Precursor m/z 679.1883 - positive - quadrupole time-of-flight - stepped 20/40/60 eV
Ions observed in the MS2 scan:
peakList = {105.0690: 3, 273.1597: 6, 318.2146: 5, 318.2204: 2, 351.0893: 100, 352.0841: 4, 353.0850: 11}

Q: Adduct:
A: [2M+Na]+
Q: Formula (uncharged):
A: C16H16N4O2S
Q: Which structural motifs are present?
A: amide; methoxy; benzene ring; thiophene
Q: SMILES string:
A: COc1ccc(-c2nc(CNC(=O)c3ccc(C)s3)n[nH]2)cc1
Q: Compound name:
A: N-{[5-(4-methoxyphenyl)-1H-1,2,4-triazol-3-yl]methyl}-5-methylthiophene-2-carboxamide
